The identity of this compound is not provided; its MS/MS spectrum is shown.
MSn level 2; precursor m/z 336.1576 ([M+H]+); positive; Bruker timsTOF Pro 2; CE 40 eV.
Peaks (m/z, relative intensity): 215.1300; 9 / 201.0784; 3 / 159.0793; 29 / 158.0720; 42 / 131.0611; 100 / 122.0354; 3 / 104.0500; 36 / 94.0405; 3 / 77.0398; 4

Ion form [M+H]+; neutral M computed as 336.1576 - 1.0073 = 335.1503.
Of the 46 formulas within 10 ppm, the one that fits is C17H17N7O (+2.6 ppm, RDBE 13).
Main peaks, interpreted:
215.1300 C12H15N4+, loss of C5H3N3O
159.0793 C11H11O+, loss of C6H7N7
158.0720 C9H8N3+, loss of C8H10N4O
94.0405 C4H4N3+, loss of C13H14N4O
77.0398 C6H5+, loss of C11H13N7O; phenyl
Substructure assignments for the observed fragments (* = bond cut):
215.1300 *N(Cc1ccc(-n2cncn2)cc1)C1CC1
158.0720 *Cc1ccc(-n2cncn2)cc1
94.0405 *c1nccnc1N
77.0398 *c1ccc(*)cc1
Solution: 3-amino-N-cyclopropyl-N-{[4-(1H-1,2,4-triazol-1-yl)phenyl]methyl}pyrazine-2-carboxamide (C17H17N7O), SMILES Nc1nccnc1C(=O)N(Cc1ccc(-n2cncn2)cc1)C1CC1.
